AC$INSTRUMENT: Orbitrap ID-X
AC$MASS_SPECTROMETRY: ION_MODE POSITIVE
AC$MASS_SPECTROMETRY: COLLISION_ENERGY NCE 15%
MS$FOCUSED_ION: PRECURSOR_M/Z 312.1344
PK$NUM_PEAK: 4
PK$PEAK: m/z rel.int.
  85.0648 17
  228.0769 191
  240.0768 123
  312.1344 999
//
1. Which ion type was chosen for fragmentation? [M+H]+
2. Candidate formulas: C17H17N3O3 (+0.4 ppm), C10H23ClN5O2P (-2.1 ppm), C11H18N7O2P (+3.7 ppm), C12H17F4N3O2 (+4.6 ppm); 19 CHNOPSFCl formulas within 5 ppm
3. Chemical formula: C17H17N3O3
4. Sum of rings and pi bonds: 11
5. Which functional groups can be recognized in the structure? amide, benzene ring, furan, pyrazole
6. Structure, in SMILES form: O=C(Nc1cnn(C2CCOCC2)c1)c1cc2ccccc2o1
